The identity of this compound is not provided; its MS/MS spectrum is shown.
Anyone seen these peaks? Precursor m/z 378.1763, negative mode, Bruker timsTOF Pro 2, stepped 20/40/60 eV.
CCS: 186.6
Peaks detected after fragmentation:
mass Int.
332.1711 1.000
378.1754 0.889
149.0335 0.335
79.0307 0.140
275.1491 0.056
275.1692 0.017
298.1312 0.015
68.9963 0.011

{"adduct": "[M+HCOO]-", "neutral_losses": "CH2O2 (formic acid from the adduct) to 332.1711", "formula": "C14H22F3N5O", "smiles": "CNC(=O)NCC1CCCCN1Cc1cc(C(F)(F)F)nn1C", "name": "3-methyl-1-[(1-{[1-methyl-3-(trifluoromethyl)-1H-pyrazol-5-yl]methyl}piperidin-2-yl)methyl]urea"}
